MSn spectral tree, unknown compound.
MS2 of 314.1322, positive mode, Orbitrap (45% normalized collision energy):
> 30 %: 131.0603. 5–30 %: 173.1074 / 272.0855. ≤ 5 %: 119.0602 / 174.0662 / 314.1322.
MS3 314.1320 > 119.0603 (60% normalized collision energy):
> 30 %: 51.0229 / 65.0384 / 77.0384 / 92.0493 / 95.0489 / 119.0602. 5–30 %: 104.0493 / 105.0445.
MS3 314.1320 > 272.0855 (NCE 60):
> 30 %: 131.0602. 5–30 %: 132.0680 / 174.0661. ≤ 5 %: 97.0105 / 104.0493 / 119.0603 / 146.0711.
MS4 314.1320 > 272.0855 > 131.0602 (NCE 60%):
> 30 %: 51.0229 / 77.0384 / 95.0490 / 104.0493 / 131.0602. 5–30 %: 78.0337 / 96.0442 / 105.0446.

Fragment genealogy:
C17H20N3OS+ -(C10H13NOS)-> C7H7N2+
C17H20N3OS+ -(C3H6)-> C14H14N3OS+ -(C6H7NOS)-> C8H7N2+
- So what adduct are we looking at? [M+H]+
- Provide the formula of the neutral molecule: C17H19N3OS
- Name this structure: N-{[1-(PROPAN-2-YL)-1H-1,3-BENZODIAZOL-5-YL]METHYL}-2-(THIOPHEN-3-YL)ACETAMIDE
- Top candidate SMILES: CC(C)n1cnc2cc(CNC(=O)Cc3ccsc3)ccc21
